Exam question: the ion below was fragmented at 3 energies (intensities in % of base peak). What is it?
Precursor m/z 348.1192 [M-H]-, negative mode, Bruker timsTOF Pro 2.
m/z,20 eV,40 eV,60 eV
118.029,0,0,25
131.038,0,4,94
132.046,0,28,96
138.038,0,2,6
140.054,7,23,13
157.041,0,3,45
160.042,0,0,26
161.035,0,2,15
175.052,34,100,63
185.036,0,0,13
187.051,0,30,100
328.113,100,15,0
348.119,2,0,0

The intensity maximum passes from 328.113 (C17H18N3O2S-) at low energy to 187.051 (C10H7N2O2-) at high energy.
Q: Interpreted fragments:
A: 328.113 C17H18N3O2S-; 187.051 C10H7N2O2-; 185.036 C10H5N2O2-; 175.052 C9H7N2O2-; 161.035 C8H5N2O2-; 160.042 C9H6NO2-; 157.041 C9H5N2O-; 140.054 C7H10NS-
Q: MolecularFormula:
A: C17H20FN3O2S
Q: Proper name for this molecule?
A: 3-acetamido-N-[2-(4-ethyl-5-methyl-1,3-thiazol-2-yl)ethyl]-4-fluorobenzamide
Q: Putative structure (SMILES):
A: CCc1nc(CCNC(=O)c2ccc(F)c(NC(C)=O)c2)sc1C
